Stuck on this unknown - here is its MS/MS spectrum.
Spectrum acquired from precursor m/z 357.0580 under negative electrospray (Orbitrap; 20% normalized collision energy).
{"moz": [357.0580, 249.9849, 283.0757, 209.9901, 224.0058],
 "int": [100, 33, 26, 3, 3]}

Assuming [M-H]-, subtracting the adduct gives 357.0580 + 1.0073 = 358.0653 Da for the neutral.
Elemental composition C17H15ClN4OS (-0.7 ppm, RDBE 12), picked from 71 formulas within 5 ppm.
The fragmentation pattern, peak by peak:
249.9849 C10H5ClN3OS-, loss of C7H9N
209.9901 C8H5ClN3S-, loss of C9H9NO
These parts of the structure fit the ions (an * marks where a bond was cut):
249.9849 *C(=O)CSc1n[nH]c(-c2ccc(Cl)cc2)n1
209.9901 *Sc1n[nH]c(-c2ccc(Cl)cc2)n1
Output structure Cc1ccccc1NC(=O)CSc1n[nH]c(-c2ccc(Cl)cc2)n1, formula C17H15ClN4OS.
